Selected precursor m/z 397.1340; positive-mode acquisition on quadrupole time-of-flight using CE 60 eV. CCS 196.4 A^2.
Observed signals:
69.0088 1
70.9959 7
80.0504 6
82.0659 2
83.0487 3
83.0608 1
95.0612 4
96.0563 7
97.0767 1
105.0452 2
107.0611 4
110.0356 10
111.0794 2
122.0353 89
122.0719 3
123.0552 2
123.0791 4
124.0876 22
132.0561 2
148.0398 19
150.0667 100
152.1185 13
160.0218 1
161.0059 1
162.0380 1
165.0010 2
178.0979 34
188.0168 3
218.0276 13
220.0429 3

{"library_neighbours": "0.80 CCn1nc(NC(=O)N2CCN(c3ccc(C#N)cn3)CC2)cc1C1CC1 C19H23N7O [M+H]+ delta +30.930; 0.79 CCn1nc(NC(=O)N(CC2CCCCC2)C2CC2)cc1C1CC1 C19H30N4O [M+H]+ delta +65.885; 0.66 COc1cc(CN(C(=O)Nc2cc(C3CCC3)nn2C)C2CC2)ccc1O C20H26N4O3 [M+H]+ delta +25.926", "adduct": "[M+H]+", "candidate_formulas": "C28H16N2O (+1.2 ppm), C20H20N4O3S (+2.8 ppm), C18H22F2N4S2 (+3.4 ppm), C18H17FN8S (-3.5 ppm), C10H21F4N6O4P (-7.8 ppm); 170 CHNOPSFCl formulas within 10 ppm", "formula": "C20H20N4O3S", "smiles": "CCn1nc(NC(=O)Cc2csc(-c3ccc4c(c3)OCO4)n2)cc1C1CC1", "name": "2-[2-(1,3-dioxaindan-5-yl)-1,3-thiazol-4-yl]-N-(5-cyclopropyl-1-ethyl-1H-pyrazol-3-yl)acetamide"}
